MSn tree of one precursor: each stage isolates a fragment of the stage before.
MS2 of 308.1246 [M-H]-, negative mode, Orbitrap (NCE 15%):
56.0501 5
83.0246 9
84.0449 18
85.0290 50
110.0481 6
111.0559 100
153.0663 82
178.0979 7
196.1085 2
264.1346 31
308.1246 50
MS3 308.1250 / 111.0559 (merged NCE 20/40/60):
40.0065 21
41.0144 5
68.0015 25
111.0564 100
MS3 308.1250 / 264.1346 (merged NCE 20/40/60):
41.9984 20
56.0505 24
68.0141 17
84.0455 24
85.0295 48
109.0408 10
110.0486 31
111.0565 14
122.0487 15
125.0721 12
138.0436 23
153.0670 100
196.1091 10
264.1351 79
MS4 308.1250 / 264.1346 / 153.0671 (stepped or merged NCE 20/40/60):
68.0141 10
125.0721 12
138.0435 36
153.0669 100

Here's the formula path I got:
C14H18N3O5-, minus C9H11NO4 gives C5H7N2O-
C14H18N3O5-, minus CO2 gives C13H18N3O3-, minus C6H9NO gives C7H9N2O2-
- Write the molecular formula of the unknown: C14H19N3O5
- Write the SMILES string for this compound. CC(C)c1nc(C2CN(C(=O)C3(C(=O)O)CC3)CCO2)no1
